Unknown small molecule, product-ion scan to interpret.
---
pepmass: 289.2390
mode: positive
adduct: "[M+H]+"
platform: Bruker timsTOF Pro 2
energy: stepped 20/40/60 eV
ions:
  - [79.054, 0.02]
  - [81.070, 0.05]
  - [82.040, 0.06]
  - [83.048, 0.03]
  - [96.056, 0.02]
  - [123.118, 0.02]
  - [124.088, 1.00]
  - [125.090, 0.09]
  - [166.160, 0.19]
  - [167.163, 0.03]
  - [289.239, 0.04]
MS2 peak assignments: 166.160 C11H20N+, 124.088 C6H10N3+, 83.048 C3H5N3+, 82.040 C3H4N3+, 81.070 C6H9+. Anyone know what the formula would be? C17H28N4. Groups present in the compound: secondary amine. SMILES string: CC1=CCCC(C)C1CNC(C)c1nnc2n1CCCC2. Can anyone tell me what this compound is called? [(2,6-dimethylcyclohex-2-en-1-yl)methyl](1-{5H,6H,7H,8H-[1,2,4]triazolo[4,3-a]pyridin-3-yl}ethyl)amine.
